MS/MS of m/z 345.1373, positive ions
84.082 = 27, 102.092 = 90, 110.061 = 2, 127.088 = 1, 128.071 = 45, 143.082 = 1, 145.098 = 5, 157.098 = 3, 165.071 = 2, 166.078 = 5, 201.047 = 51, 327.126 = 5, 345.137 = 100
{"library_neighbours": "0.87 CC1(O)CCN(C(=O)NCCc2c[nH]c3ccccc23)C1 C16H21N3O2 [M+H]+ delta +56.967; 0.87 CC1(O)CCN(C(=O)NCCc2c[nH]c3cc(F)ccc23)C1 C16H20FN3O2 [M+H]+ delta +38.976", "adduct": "[M+H]+", "candidate_formulas": "C19H21ClN2O2 (+2.5 ppm), C17H17FN4O3 (+4.5 ppm), C14H27ClFO4P (-5.6 ppm); 72 CHNOPSFCl formulas within 10 ppm", "formula": "C19H21ClN2O2", "fragments": "327.126 C19H20ClN2O+, 201.047 C13H10Cl+, 128.071 C6H10NO2+, 102.092 C5H12NO+, 84.082 C5H10N+", "diagnostic_ions": "84.082 = tetrahydropyridinium (piperidine type)", "rdbe": "10", "smiles": "c1(Cl)ccc(-c2ccccc2CNC(=O)N2CCC(O)CC2)cc1", "instrument": "Bruker timsTOF Pro 2", "collision_energy": "20 eV", "ccs": "177.0"}
